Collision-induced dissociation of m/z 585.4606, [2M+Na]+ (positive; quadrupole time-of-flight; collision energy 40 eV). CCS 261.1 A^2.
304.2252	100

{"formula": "C17H31NO2", "precursor_ion": "C34H62N2NaO4+", "fragments": "304.2252 C17H31NNaO2+", "rdbe": "3"}
